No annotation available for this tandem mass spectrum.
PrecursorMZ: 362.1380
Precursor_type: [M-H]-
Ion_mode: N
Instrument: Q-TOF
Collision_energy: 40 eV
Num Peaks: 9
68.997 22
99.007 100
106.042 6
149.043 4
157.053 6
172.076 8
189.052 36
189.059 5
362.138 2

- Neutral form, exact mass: 363.1446
- Which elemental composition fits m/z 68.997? CF3-
- For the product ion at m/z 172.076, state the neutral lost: C9H9F3O
- What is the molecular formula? C20H20F3NO2
- Sum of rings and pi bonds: 10
- What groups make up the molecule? amide; benzene ring; trifluoromethyl
- Give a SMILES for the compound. O=C(NC(c1ccccc1)C1CC1)c1ccc(COCC(F)(F)F)cc1
